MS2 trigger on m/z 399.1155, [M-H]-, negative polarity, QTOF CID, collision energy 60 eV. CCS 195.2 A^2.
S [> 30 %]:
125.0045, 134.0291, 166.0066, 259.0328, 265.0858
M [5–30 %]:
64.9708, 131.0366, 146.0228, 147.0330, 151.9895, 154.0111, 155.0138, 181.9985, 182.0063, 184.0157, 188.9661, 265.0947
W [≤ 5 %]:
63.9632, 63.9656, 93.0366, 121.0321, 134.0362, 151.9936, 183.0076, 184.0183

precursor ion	C18H24ClN2O4S-
formula	C18H25ClN2O4S
groups	amide; sulfonamide; benzene ring; pyrrolidine; aryl chloride
smiles	O=C(COC1CCCCC1)Nc1ccc(Cl)c(S(=O)(=O)N2CCCC2)c1
name	N-[4-chloro-3-(pyrrolidine-1-sulfonyl)phenyl]-2-(cyclohexyloxy)acetamide
